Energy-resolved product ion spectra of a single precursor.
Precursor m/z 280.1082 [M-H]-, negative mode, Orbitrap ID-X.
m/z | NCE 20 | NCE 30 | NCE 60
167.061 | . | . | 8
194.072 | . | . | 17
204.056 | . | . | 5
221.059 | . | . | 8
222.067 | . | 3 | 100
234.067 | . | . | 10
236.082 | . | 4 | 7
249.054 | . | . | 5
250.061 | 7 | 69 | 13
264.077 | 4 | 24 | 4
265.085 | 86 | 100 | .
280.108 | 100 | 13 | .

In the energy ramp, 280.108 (C16H14N3O2-) starts as the base peak and 222.067 (C13H8N3O-) ends as it.
1. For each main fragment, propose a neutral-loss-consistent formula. 265.085 C15H11N3O2-; 264.077 C15H10N3O2-; 250.061 C14H8N3O2-; 222.067 C13H8N3O-
2. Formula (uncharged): C16H15N3O2
3. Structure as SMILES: COc1cc2ncnc(Nc3ccccc3)c2cc1OC
